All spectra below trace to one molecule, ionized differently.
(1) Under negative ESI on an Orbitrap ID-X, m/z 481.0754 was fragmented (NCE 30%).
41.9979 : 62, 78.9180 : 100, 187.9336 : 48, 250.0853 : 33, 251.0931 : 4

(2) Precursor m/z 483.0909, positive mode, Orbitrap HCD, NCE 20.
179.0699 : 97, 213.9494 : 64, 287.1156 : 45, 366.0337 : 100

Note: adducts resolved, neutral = 482.0827 from 481.0754 as [M-H]-; 482.0836 from 483.0909 as [M+H]+.
FORMULA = C24H23BrN2O4
FRAGMENTS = from the [M+H]+ precursor, 366.0337 C16H17BrNO4+; 287.1156 C16H17NO4+; 213.9494 C7H5BrNO2+
SMILES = CCOc1ccc(C(CNC(=O)c2ccc(Br)o2)c2c[nH]c3ccccc23)cc1OC
